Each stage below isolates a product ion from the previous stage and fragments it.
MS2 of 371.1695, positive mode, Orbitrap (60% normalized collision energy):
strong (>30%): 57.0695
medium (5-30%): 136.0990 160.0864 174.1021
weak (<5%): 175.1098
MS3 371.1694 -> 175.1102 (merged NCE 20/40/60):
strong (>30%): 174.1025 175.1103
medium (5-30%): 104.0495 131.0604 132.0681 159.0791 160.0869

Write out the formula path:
C17H22F3N4O2+ -(C7H9F3NO2)-> C10H13N3+
adduct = [M+H]+
formula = C17H21F3N4O2
smiles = CN(C)c1ccc(NC(=O)C(C)(C)C)c(Cc2nnc(C(F)(F)F)o2)c1
